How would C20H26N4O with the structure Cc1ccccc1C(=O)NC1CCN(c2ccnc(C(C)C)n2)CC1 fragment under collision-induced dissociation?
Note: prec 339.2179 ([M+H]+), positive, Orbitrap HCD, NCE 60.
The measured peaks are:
91.0539:30[C7H7+] 119.0486:100[C8H7O+] 150.1021:38[C8H12N3+]
